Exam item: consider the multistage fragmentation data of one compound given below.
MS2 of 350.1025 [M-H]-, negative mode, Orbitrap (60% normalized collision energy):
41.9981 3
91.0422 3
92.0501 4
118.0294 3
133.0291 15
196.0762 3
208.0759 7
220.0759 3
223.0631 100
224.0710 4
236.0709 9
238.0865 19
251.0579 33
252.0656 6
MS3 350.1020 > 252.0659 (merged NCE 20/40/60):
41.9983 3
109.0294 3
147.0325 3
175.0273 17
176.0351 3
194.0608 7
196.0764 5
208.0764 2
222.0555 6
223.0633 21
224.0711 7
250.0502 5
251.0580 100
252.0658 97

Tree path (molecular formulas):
C20H16NO5- -(C5H6O2)-> C15H10NO3-
{"formula": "C20H17NO5", "smiles": "C#CCOc1ccc(C=CC(=O)Nc2ccccc2C(=O)O)cc1OC"}
